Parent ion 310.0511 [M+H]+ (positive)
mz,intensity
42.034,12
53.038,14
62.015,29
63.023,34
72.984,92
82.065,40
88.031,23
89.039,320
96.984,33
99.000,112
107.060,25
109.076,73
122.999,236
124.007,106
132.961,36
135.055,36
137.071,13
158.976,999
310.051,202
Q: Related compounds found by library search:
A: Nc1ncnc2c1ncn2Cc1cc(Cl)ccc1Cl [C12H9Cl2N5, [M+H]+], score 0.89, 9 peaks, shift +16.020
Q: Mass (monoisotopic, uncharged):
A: 309.0436
Q: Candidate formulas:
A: C10H16NO6PS (+0.7 ppm), C14H13Cl2N3O (+0.8 ppm), C8H14ClF2NO7 (+3.7 ppm), C20H7NO3 (+4.0 ppm), C12H12ClN5OS (-4.2 ppm); 37 CHNOPSFCl formulas within 5 ppm
Q: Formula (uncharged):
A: C14H13Cl2N3O
Q: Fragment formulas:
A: 158.976 C7H5Cl2+; 135.055 C7H7N2O+; 124.007 C7H5Cl+; 122.999 C7H4Cl+; 109.076 C6H9N2+; 89.039 C7H5+
Q: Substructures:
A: amide; benzene ring; pyrimidine; aryl chloride
Q: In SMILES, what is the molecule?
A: Cc1ncnc(C(=O)NCc2ccc(Cl)cc2Cl)c1C
Q: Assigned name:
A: N-[(2,4-Dichlorophenyl)methyl]-5,6-dimethylpyrimidine-4-carboxamide
Q: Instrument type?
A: Orbitrap ID-X, MSn scans merged into one pseudo-MS2
Q: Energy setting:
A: merged NCE 20/30/40/60
